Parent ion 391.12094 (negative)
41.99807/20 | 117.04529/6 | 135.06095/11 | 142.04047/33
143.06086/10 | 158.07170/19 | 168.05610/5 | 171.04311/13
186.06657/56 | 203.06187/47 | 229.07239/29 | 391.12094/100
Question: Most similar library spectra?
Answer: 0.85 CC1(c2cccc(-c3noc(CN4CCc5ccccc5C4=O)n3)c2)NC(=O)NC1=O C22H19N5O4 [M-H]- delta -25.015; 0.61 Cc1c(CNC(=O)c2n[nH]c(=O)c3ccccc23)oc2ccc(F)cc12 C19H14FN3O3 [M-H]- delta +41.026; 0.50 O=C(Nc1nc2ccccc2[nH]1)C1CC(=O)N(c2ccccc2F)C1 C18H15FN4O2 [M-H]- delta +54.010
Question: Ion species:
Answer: [M-H]-
Question: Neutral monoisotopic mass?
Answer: 392.1285
Question: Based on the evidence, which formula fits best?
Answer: C21H17FN4O3
Question: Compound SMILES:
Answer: CC1(c2cccc(-c3noc(C4CC4c4ccc(F)cc4)n3)c2)NC(=O)NC1=O
Question: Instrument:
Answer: Orbitrap ID-X
Question: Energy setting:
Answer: NCE 20/45/60 merged
